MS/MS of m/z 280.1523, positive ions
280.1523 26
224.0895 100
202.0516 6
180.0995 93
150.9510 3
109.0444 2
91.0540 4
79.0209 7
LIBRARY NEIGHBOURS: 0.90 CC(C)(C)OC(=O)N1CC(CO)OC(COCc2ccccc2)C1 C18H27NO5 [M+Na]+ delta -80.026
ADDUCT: [M+Na]+
NEUTRAL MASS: 257.1627
CANDIDATE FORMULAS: C13H23NO4 (+1.4 ppm), C14H19N5 (-3.8 ppm)
FORMULA: C13H23NO4
NEUTRAL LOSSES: C4H8 (butene) to 224.0895; C5H8O2 (a Boc group, as isobutene + CO2) to 180.0995
RDBE: 3
SMILES: C1(C(=O)OCC)CCCN(C(=O)OC(C)(C)C)C1
INSTRUMENT: Orbitrap ID-X
COLLISION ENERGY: NCE 20/30/60 merged
